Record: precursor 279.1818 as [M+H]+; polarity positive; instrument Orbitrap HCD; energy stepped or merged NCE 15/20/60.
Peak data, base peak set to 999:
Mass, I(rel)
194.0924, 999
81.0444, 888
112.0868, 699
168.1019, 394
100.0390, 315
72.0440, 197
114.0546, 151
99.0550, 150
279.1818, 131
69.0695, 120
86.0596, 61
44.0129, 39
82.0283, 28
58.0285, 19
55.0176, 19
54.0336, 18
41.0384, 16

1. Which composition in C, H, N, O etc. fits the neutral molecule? C14H22N4O2
2. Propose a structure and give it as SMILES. C1CCCC1NC(=O)CCC(=O)N(C)Cc1ccn[nH]1
